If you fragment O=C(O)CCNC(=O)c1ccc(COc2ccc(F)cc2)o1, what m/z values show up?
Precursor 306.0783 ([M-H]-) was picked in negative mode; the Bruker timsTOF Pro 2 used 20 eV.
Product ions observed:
m/z;相対強度 [%];帰属
110.0247;17;C5H4NO2-
122.0245;3;C6H4NO2-
163.0565;3;C10H8FO-
182.0463;3;C8H8NO4-
191.0511;7;C11H8FO2-
234.0573;100;C12H9FNO3-
306.0786;70;C15H13FNO5-
CCS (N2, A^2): 165.0
